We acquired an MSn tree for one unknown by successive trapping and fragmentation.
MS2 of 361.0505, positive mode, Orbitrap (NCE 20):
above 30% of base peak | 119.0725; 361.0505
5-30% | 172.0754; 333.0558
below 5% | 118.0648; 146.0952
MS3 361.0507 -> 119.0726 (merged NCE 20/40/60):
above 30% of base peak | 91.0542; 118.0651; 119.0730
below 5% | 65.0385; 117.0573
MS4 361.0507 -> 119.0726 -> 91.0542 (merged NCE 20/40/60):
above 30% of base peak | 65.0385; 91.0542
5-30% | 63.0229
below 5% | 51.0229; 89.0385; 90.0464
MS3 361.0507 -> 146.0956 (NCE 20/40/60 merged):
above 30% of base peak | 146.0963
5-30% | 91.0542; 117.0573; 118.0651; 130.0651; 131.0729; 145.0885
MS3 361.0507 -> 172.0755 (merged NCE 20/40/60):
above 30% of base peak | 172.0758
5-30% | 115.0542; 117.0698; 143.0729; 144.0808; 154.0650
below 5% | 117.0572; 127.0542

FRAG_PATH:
C18H15Cl2N2O2+ -(C10H6Cl2NO2)-> C8H9N+ -(CH2N)-> C7H7+
C18H15Cl2N2O2+ -(C8H3Cl2NO2)-> C10H12N+
C18H15Cl2N2O2+ -(C7H5Cl2NO)-> C11H10NO+
ADDUCT: [M+H]+
FORMULA: C18H14Cl2N2O2
SMILES: O=C1C(N2CCc3ccccc32)CC(=O)N1c1cc(Cl)cc(Cl)c1
